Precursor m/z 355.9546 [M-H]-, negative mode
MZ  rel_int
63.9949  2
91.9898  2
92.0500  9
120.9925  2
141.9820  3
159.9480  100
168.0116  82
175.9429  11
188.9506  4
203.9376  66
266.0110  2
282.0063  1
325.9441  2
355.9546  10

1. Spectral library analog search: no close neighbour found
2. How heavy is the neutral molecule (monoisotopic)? 356.9629
3. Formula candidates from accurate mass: C11H2F6NO4P (-1.9 ppm), C14H9Cl2NO4S (-3.0 ppm), C11H3ClF2N5O3P (-3.2 ppm), C7H8ClF4N3O3S2 (-3.6 ppm), C11H2F3N5O2S2 (+4.7 ppm); 46 CHNOPSFCl formulas within 5 ppm
4. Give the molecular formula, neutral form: C14H9Cl2NO4S
5. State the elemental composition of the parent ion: C14H8Cl2NO4S-
6. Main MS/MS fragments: 188.9506 C7H3Cl2O2-, 168.0116 C7H6NO2S-, 92.0500 C6H6N-
7. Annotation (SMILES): c1ccc2c(c1)S(=O)(=O)CN2C(=O)c1cc(Cl)c(O)c(Cl)c1
8. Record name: Dotinurad
9. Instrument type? Orbitrap ID-X
10. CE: NCE 30
